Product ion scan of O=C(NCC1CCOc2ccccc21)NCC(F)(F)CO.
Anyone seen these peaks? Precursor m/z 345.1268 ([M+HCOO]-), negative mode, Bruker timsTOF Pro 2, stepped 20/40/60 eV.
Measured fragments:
95.025 8
133.042 8 C4H6FN2O2-
153.048 12 C4H7F2N2O2-
162.093 2 C10H12NO-
206.083 6
249.104 3 C13H14FN2O2-
259.109 5 C14H15N2O3-
279.115 100 C14H16FN2O3-
299.121 81 C14H17F2N2O3-
CCS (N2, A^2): 177.6
